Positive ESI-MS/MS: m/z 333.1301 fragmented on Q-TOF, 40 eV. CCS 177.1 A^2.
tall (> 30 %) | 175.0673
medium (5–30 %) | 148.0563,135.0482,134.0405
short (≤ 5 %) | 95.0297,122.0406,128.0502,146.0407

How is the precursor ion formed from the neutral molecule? [M+H]+. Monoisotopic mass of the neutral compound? 332.1219. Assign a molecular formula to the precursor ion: C15H18FN6S+. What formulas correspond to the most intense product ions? 175.0673 C10H8FN2+. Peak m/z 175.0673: C10H8FN2+. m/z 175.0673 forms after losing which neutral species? C5H10N4S. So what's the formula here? C15H17FN6S. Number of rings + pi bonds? 10. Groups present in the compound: aniline nitrogen, thioether, benzene ring, pyrazole, aryl fluoride. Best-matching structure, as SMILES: CC(C)n1c(N)nnc1SCc1ccn(-c2cccc(F)c2)n1. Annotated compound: 5-({[1-(3-fluorophenyl)-1H-pyrazol-3-yl]methyl}sulfanyl)-4-(propan-2-yl)-4H-1,2,4-triazol-3-amine.
